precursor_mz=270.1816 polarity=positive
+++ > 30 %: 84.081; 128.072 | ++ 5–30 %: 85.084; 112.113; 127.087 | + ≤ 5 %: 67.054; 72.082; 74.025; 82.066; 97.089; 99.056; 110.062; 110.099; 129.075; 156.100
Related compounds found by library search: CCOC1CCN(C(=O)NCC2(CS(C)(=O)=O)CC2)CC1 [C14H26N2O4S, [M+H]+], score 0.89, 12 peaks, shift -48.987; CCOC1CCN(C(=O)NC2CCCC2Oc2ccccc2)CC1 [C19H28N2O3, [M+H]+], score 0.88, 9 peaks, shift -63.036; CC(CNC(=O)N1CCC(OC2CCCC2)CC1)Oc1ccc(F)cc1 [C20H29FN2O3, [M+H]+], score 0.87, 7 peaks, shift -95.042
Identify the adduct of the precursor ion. [M+H]+
Molecule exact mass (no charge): 269.1739
Predicted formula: C13H23N3O3
Give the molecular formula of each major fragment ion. 128.072 C6H10NO2+; 127.087 C6H11N2O+; 84.081 C5H10N+
Substructure-indicative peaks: 84.081 = tetrahydropyridinium (piperidine type)
Give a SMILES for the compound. CCOC(=O)N1CCC(NC(=O)NCC2CC2)CC1
Instrument: Bruker timsTOF Pro 2
CE: 40 eV
Collision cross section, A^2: 166.4
